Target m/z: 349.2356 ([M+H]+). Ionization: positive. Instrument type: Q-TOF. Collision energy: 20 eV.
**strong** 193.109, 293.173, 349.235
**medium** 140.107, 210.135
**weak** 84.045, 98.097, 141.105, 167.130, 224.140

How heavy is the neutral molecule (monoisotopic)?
348.2274
Formula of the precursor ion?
C17H29N6O2+
Note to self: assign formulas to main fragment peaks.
293.173 C13H21N6O2+; 210.135 C9H16N5O+; 193.109 C9H13N4O+; 167.130 C8H15N4+; 140.107 C8H14NO+
Assign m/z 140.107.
C8H14NO+
What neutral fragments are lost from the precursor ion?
C4H8 (butene) to 293.173
Composition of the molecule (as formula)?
C17H28N6O2
In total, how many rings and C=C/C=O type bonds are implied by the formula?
7
Functional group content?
lactam, urea, piperidine
Write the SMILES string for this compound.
CC(C)(C)N1CC(NC(=O)N2CCC(Cn3cncn3)CC2)CC1=O
